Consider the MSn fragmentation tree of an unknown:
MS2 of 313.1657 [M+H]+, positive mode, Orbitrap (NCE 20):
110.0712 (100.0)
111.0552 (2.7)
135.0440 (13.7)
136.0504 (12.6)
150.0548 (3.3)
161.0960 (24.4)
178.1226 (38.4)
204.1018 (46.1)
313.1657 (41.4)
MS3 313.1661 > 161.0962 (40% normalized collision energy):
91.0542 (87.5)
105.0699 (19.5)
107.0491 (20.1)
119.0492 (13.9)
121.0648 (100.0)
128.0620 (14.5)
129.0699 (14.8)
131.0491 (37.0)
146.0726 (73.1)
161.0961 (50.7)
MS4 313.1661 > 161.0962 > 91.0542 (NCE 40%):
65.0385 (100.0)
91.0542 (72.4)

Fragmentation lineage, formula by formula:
C17H21N4O2+ -(C6H8N4O)-> C11H13O+ -(C4H6O)-> C7H7+
Give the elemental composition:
C17H20N4O2
Putative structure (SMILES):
COc1ccc(C2CCCN2C(=O)Nc2ccnc(C)n2)cc1
